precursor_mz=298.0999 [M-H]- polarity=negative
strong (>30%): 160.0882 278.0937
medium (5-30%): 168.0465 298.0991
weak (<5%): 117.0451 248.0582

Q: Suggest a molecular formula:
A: C16H14FN3O2
Q: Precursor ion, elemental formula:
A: C16H13FN3O2-
Q: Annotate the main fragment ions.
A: 278.0937 C16H12N3O2-, 248.0582 C15H8N2O2-, 168.0465 C8H7FNO2-, 160.0882 C9H10N3-
Q: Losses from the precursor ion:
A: FH (hydrogen fluoride) to 278.0937
Q: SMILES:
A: CN(Cc1nc2ccccc2[nH]1)C(=O)c1ccc(O)cc1F
Q: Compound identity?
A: N-[(1H-1,3-benzodiazol-2-yl)methyl]-2-fluoro-4-hydroxy-N-methylbenzamide
Q: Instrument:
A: Bruker timsTOF Pro 2
Q: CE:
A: 20 eV
Q: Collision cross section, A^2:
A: 173.5
